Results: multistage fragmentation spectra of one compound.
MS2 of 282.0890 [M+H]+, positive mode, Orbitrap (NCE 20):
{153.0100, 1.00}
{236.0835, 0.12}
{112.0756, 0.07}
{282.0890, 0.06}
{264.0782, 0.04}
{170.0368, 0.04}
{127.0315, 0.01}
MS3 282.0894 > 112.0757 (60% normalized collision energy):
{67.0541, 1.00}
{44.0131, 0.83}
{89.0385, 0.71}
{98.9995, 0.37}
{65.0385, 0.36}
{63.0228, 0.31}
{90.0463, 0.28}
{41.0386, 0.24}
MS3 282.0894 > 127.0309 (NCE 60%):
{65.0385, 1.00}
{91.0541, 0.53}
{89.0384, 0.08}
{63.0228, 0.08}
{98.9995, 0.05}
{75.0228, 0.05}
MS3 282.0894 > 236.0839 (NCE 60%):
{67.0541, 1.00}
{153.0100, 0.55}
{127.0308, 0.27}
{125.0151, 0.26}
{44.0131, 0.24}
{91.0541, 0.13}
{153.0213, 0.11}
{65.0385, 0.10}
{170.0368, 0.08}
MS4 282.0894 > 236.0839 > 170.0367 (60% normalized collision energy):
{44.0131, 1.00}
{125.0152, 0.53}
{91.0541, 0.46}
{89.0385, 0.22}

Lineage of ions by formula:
C14H17ClNO3+ -(C8H7ClO2)-> C6H10NO+
C14H17ClNO3+ -(C7H9NO3)-> C7H8Cl+
C14H17ClNO3+ -(CH2O2)-> C13H15ClNO+ -(C5H6)-> C8H9ClNO+
- Which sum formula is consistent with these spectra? C14H16ClNO3
- Elucidated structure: Cc1ccc(C(=O)NC2CCC(C(=O)O)C2)cc1Cl
